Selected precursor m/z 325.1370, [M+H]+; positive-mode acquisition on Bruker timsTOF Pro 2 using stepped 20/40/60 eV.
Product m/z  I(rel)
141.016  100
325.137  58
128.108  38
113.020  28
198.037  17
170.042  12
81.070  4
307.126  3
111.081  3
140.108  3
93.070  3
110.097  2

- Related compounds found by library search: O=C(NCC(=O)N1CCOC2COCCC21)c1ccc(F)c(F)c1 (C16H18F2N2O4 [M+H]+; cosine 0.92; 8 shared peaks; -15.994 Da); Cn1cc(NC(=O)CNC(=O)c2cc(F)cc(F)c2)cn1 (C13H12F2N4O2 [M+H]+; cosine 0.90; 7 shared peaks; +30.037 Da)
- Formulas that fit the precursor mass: C11H21F5N2OS (+0.8 ppm), C8H20ClF3N6O2 (+2.7 ppm), C7H20F3N6O3P (+3.3 ppm), C16H18F2N2O3 (+3.6 ppm), C9H21FN8S2 (-5.4 ppm); 50 CHNOPSFCl formulas within 10 ppm
- Which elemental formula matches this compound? C16H18F2N2O3
- Assign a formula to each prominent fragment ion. 307.126 C16H17F2N2O2+, 198.037 C9H6F2NO2+, 170.042 C8H6F2NO+, 141.016 C7H3F2O+, 128.108 C7H14NO+, 113.020 C6H3F2+, 111.081 C7H11O+, 81.070 C6H9+
- Top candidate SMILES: O=C(NCC(=O)N1CC2(CCOCC2)C1)c1cc(F)cc(F)c1
- Molecule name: 3,5-difluoro-N-(2-{7-oxa-2-azaspiro[3.5]nonan-2-yl}-2-oxoethyl)benzamide
